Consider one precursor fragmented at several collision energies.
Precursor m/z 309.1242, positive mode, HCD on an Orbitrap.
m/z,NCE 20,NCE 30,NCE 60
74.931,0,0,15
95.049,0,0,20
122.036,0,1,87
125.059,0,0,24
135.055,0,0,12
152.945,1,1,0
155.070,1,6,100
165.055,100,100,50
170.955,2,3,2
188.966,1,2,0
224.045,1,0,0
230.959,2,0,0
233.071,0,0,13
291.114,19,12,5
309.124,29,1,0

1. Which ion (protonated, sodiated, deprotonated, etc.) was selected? [M+H]+
2. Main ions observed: 291.114 C18H15N2O2+; 233.071 C15H9N2O+; 165.055 C9H9O3+; 125.059 C7H9O2+; 122.036 C7H6O2+; 95.049 C6H7O+
3. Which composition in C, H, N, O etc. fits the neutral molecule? C18H16N2O3
4. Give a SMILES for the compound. COc1cc(OC)cc(C(=O)Nc2cccc3cccnc23)c1
